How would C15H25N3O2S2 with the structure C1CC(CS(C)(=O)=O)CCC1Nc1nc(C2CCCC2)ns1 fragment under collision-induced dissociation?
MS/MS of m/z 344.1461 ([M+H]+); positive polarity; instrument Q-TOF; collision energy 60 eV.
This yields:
strong (>30%): 95.087 [C7H11+] 128.054 [C6H10NS+]
medium (5-30%): 75.002 77.040 [C6H5+] 81.001 [CH5O2S+] 93.071 [C7H9+] 170.076 [C7H12N3S+]
Collision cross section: 183.3
